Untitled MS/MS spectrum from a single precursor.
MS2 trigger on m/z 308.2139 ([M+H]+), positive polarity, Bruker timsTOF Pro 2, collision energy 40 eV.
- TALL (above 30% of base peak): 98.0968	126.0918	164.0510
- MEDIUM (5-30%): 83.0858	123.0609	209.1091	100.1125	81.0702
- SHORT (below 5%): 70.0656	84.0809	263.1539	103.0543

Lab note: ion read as [M+H]+, so M = 308.2139 - 1.0073 = 307.2066 Da.
11 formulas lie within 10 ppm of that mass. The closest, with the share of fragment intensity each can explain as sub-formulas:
C17H26FN3O +2.1 ppm, 100%
C10H23F2N9 +7.1 ppm, 95%
C12H29N5O2S +7.9 ppm, 85%
Best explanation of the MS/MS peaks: C17H26FN3O (+2.1 ppm, RDBE 6).
Subformula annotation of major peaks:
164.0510 C9H7FNO+, loss of C8H20N2
126.0918 C7H12NO+, loss of C10H15FN2
123.0609 C8H8F+, loss of C9H19N3O
98.0968 C6H12N+, loss of C11H15FN2O
83.0858 C6H11+, loss of C11H16FN3O
Substructures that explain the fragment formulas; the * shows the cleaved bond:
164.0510 *Cc1cc(CNC(*)=O)ccc1F
126.0918 *C(=O)N1CCCCC1C
123.0609 *Cc1ccc(F)c(C*)c1
98.0968 *N1CCCCC1C
The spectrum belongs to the C17H26FN3O compound CN(C)Cc1cc(CNC(=O)N2CCCCC2C)ccc1F.
